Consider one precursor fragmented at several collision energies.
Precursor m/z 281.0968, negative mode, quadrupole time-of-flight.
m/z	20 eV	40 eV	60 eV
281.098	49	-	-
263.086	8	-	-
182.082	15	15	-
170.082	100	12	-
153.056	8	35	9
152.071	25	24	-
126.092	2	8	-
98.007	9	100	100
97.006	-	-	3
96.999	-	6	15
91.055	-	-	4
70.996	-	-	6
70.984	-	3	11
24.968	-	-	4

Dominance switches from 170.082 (C8H12NO3-) to 98.007 (C4H4NS-) across the collision energy range.
adduct	[M-H]-
formula	C13H18N2O3S
smiles	O=C(O)C1CCC(C(=O)NCCc2nccs2)CC1
